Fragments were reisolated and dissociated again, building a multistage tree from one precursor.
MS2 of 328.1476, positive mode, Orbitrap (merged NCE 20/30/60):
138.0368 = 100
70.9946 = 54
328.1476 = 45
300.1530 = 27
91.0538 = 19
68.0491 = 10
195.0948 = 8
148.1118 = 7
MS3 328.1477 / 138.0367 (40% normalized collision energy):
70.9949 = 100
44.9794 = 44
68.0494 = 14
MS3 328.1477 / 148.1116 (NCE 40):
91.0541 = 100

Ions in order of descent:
C18H22N3OS+, minus C11H14N2O gives C7H8NS+
C18H22N3OS+, minus C8H8N2OS gives C10H14N+
ADDUCT	[M+H]+
FORMULA	C18H21N3OS
SMILES	O=C1CN(Cc2csc(C3CC3)n2)CCN1Cc1ccccc1
